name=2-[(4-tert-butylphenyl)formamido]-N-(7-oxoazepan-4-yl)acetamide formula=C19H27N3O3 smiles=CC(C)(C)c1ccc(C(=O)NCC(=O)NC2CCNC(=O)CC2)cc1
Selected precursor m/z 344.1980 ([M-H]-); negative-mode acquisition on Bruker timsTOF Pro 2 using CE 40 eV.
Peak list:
216.103 / 100 [C13H14NO2-]
127.088 / 60 [C6H11N2O-]
172.113 / 59 [C12H14N-]
190.123 / 56 [C12H16NO-]
233.130 / 43 [C13H17N2O2-]
344.197 / 37 [C19H26N3O3-]
133.102 / 35 [C10H13-]
188.109 / 22 [C12H14NO-]
210.089 / 20 [C9H12N3O3-]
153.066 / 9 [C7H9N2O2-]
82.030 / 8 [C4H4NO-]
99.020 / 8 [C3H3N2O2-]
